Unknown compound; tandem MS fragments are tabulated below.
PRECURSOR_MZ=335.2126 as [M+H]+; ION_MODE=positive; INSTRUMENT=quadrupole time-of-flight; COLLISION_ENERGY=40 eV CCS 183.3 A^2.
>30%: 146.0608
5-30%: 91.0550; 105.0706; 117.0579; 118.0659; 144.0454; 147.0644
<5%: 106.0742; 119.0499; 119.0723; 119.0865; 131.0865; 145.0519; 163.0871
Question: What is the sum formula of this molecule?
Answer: C22H26N2O
Question: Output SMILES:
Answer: Cc1cccc(CC2(C)CCCN2C(=O)c2ccc3c(c2)CNC3)c1
